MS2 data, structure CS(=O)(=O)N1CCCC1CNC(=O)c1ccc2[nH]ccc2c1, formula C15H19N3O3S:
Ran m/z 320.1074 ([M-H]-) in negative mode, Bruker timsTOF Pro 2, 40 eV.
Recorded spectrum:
Major (30-100%): 171.0565 [C10H7N2O-] | Moderate (5-30%): 115.0420	116.0503 [C8H6N-]	141.0458 [C9H5N2-]	155.0617 [C10H7N2-]	159.0562 [C9H7N2O-]	242.1308 [C14H16N3O-]	320.1087 [C15H18N3O3S-]
